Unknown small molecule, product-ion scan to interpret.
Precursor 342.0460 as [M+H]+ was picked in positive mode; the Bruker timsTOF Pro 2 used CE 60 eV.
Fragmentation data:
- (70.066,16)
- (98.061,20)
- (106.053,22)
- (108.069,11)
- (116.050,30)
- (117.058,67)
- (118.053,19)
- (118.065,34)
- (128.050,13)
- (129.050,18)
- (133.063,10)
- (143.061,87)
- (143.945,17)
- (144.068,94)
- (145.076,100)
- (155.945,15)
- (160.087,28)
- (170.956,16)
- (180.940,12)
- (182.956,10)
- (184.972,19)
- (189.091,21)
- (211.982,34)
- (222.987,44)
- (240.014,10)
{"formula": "C13H16BrN3O3", "groups": "ester, amide, pyridine, pyrrolidine, aryl bromide", "name": "ethyl 3-bromo-6-(3-carbamoylpyrrolidin-1-yl)pyridine-2-carboxylate", "smiles": "O(CC)C(=O)c1nc(N2CCC(C(N)=O)C2)ccc1Br"}
